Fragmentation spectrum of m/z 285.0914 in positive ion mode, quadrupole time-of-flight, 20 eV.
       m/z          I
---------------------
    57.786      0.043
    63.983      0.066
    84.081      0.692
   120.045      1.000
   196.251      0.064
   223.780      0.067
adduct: [M+H]+
formula: C12H16N2O4S
fragments: 120.045 C7H6NO+; 84.081 C5H10N+; 63.983 H2NOS+
diagnostic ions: 84.081 = tetrahydropyridinium (piperidine type)
smiles: O=C(O)c1cccc(NS(=O)(=O)N2CCCCC2)c1
